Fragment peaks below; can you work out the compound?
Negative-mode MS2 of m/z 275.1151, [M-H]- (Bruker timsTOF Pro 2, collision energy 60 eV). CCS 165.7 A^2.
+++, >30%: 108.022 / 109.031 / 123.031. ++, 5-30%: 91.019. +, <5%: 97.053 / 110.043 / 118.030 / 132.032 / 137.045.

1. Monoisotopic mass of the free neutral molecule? 276.1222
2. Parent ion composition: C13H15N4O3-
3. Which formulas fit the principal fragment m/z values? 123.031 C4H3N4O-, 109.031 C6H5O2-, 108.022 C4H2N3O-, 91.019 C6H3O-
4. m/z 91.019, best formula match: C6H3O-
5. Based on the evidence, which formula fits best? C13H16N4O3
6. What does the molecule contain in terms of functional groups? amide; benzene ring
7. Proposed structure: n1[nH]c(C)nc1NC(=O)COc1ccccc1OCC
